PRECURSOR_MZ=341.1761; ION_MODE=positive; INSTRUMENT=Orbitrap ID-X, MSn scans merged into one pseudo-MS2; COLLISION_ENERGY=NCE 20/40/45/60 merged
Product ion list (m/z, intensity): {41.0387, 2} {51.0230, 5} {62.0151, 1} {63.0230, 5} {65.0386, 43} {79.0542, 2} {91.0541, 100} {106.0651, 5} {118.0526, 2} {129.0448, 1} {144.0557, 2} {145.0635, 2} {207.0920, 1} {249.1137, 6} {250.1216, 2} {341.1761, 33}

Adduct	[M+H]+
Formula	C22H20N4
Name	DBeQ
Smiles	c1ccc(CNc2nc(NCc3ccccc3)c3ccccc3n2)cc1
